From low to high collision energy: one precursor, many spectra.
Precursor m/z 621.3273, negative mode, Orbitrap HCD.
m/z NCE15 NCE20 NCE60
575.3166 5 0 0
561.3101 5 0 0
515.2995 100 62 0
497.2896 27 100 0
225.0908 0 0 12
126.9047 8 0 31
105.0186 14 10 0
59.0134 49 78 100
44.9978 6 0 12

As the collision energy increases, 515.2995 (C30H43O7-) gives way to 59.0134 (C2H3O2-) as the dominant ion.
Selected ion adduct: [M+HCOO]-
Determine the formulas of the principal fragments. 515.2995 C30H43O7-, 497.2896 C30H41O6-, 59.0134 C2H3O2-, 44.9978 CHO2-
What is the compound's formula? C32H48O9
Structure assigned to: Oleandrin
Connectivity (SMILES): COC1CC(OC2CCC3(C)C(CCC4C3CCC3(C)C(C5=CC(=O)OC5)C(OC(C)=O)CC43O)C2)OC(C)C1O
